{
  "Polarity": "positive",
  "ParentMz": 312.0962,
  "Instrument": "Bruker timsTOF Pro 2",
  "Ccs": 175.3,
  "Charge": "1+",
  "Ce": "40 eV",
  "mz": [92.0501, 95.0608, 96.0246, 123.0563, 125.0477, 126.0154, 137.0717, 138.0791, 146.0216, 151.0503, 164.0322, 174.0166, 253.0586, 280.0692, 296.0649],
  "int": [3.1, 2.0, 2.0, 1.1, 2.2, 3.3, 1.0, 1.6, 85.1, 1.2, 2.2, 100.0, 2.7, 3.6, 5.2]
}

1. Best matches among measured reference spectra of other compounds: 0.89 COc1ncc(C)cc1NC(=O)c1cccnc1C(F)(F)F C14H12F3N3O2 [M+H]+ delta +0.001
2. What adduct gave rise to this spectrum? [M+H]+
3. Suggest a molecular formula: C14H12F3N3O2
4. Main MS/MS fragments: 296.0649 C13H9F3N3O2+; 280.0692 C13H9F3N3O+; 174.0166 C7H3F3NO+; 146.0216 C6H3F3N+; 126.0154 C6H2F2N+
5. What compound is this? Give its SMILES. COc1ncc(C)cc1NC(=O)c1ccc(C(F)(F)F)nc1
